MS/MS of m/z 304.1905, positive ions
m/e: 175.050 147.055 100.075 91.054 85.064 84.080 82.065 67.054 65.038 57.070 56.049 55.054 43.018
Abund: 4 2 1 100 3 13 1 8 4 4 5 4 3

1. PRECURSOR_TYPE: [M+H]+
2. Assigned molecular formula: C18H25NO3
3. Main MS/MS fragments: 91.054 C7H7+, 85.064 C5H9O+, 84.080 C5H10N+, 67.054 C5H7+, 65.038 C5H5+, 57.070 C4H9+, 56.049 C3H6N+, 55.054 C4H7+
4. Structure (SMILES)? O=C(C1CCCOC1)N1CCC(OCc2ccccc2)CC1
5. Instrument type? Orbitrap ID-X
6. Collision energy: NCE 60%
